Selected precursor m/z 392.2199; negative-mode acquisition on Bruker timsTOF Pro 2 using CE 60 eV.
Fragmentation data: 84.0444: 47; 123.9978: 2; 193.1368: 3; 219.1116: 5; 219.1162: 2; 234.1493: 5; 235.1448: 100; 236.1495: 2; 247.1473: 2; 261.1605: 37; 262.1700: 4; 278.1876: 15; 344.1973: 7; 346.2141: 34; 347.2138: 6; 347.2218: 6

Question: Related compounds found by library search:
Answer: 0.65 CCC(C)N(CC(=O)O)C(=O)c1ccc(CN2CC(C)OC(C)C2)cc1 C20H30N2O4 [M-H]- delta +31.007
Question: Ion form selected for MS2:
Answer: [M+HCOO]-
Question: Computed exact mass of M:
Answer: 347.2209
Question: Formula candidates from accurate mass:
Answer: C16H30FN3O4 (-1.0 ppm), C19H29N3O3 (+2.3 ppm), C17H31F2N3S (+2.9 ppm), C17H26FN7 (-4.8 ppm), C24H29NO (-9.3 ppm); 19 CHNOPSFCl formulas within 10 ppm
Question: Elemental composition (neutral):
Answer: C19H29N3O3
Question: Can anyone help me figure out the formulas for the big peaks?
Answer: 261.1605 C15H21N2O2-; 235.1448 C13H19N2O2-; 84.0444 C4H6NO-
Question: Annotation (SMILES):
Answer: CC(=O)NC12CC3CC(C1)CC(C(=O)NCCNC(=O)C1CC1)(C3)C2
